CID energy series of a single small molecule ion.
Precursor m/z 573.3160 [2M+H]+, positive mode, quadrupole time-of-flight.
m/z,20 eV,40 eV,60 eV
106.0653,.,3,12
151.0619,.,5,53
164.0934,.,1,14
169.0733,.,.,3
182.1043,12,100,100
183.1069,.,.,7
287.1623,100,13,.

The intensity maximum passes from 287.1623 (C14H19N6O+) at low energy to 182.1043 (C7H12N5O+) at high energy.
Annotated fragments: 287.1623 C14H19N6O+; 182.1043 C7H12N5O+; 164.0934 C7H10N5+; 151.0619 C6H7N4O+; 106.0653 C7H8N+
Which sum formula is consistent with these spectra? C14H18N6O
Proposed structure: c1ccc(C(C)N(C)C(=O)c2nc3n(n2)CCCN3)cn1
